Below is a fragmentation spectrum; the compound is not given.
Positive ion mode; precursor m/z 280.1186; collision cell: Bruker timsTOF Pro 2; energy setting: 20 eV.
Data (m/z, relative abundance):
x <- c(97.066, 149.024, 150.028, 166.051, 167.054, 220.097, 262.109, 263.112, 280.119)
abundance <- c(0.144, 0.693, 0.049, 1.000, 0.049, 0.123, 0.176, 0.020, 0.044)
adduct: [M+H]+
neutral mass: 279.1107
precursor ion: C14H18NO5+
fragments: 262.109 C14H16NO4+, 220.097 C12H14NO3+, 166.051 C8H8NO3+, 149.024 C8H5O3+, 97.066 C6H9O+
neutral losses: H2O (water) to 262.109, C2H4O2 (acetic acid) to 220.097
formula: C14H17NO5
rdbe: 7
groups: carboxylic acid; amide; benzene ring
smiles: CCC(C)(CC(=O)O)NC(=O)c1cccc2c1OCO2
